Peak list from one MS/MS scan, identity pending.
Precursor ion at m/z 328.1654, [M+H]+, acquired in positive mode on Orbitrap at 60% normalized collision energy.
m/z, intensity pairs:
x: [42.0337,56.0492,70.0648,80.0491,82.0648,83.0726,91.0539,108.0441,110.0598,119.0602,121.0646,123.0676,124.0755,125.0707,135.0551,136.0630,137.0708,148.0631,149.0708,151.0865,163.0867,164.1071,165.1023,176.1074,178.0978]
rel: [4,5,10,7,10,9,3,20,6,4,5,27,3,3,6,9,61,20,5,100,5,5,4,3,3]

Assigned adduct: [M+H]+. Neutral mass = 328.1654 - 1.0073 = 327.1581 Da.
Entry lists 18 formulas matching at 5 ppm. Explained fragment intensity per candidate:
C18H21N3O3 -0.5 ppm, 100%
C13H22ClN7O +2.1 ppm, 100%
C11H21N9OS -2.6 ppm, 100%
Tie-break: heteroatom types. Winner C18H21N3O3 (-0.5 ppm, RDBE 10); runner-up C13H22ClN7O needs more element kinds.
Fragment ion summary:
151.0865 C8H11N2O+, loss of C10H11NO2
148.0631 C8H8N2O+, loss of C10H14NO2
137.0708 C7H9N2O+, loss of C11H13NO2
108.0441 C6H6NO+, loss of C12H16N2O2
70.0648 C4H8N+, loss of C14H14N2O3
The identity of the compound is N1(c2ccnc(OC)c2)CCN(CCOc2ccccc2)CC1=O, formula C18H21N3O3.
